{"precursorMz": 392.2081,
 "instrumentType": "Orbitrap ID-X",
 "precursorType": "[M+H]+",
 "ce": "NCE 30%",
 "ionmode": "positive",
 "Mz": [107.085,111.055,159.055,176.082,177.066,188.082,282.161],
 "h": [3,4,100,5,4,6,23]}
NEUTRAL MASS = 391.2008
PRECURSOR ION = C22H26N5O2+
FRAGMENTS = 282.161 C17H20N3O+; 188.082 C10H10N3O+; 176.082 C9H10N3O+; 159.055 C9H7N2O+; 111.055 C5H7N2O+
FORMULA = C22H25N5O2
RDBE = 13
GROUPS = amide, benzene ring, pyrrolidine, pyrazole, pyrimidine
SMILES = Cc1cnc(OCC23CCCC2CN(C(=O)c2nn(C)c4ccccc24)C3)nc1
